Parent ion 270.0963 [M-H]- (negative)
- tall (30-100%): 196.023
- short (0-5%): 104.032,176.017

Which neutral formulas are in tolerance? C10H16F3NO4 (+1.6 ppm), C16H17NOS (+1.8 ppm), C6H15F2N7OS (+3.3 ppm), C6H18FN7S2 (-4.9 ppm); 10 CHNOPSFCl formulas within 5 ppm
Anyone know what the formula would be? C10H16F3NO4
Double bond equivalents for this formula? 2
Does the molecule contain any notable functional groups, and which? carboxylic acid; carbamate; trifluoromethyl
Which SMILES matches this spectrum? OC(=O)C(CCC(F)(F)F)NC(=O)OC(C)(C)C
Instrument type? Orbitrap ID-X
Collision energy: 15% (normalized)
